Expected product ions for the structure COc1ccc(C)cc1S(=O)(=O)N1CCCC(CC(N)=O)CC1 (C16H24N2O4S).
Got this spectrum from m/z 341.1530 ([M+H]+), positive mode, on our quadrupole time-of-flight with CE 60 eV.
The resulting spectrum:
High [over 30%]: m/z 91.0550 [C7H7+]
Mid [5 to 30%]: m/z 77.0389 [C6H5+]	105.0333 [C7H5O+]	78.0469 [C6H6+]	96.0821 [C6H10N+]	112.1132 [C7H14N+]
Low [up to 5%]: m/z 109.0650 [C7H9O+]	106.0419 [C7H6O+]
Collision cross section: 175.0
